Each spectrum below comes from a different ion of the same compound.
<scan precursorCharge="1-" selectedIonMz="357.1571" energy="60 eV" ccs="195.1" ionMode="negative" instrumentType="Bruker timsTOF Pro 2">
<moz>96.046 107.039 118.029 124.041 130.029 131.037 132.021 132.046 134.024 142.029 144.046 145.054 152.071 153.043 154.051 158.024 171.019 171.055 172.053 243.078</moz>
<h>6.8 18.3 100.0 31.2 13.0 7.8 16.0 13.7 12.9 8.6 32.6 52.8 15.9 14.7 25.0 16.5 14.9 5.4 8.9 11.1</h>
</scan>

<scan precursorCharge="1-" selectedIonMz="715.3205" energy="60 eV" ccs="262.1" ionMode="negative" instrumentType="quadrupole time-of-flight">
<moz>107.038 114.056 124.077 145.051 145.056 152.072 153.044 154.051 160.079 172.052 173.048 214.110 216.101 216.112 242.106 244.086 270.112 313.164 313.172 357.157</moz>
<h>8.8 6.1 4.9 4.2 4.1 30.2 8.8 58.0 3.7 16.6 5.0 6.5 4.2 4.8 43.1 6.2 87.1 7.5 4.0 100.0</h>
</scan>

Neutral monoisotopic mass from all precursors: 358.1644 from 357.1571 as [M-H]-, 358.1639 from 715.3205 as [2M-H]-.
{"formula": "C18H22N4O4", "fragments": "from the [M-H]- precursor, 153.043 C5H5N4O2-; 145.054 C7H5N4-; 132.021 C6H2N3O-; 124.041 C6H6NO2-; 107.039 C4H3N4-", "smiles": "C1(C(=O)O)CCCN1C(=O)c1nnn(-c2ccc(OC(C)C)cc2)c1C"}
